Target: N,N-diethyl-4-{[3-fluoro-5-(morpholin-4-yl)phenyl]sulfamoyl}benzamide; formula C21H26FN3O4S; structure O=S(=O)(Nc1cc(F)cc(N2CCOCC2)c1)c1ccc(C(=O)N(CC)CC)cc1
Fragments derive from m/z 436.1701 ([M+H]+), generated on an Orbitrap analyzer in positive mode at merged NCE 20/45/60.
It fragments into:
196.1006	100
436.1700	57
255.0929	48
169.0900	44
299.1193	28
177.1150	19
165.0825	14
151.0668	13
104.0257	13
152.0745	12
168.0821	10
138.0589	10
181.0774	9
185.0638	9
112.0558	8
195.0930	6
125.0636	6
178.0903	5
111.0480	5
139.0794	4
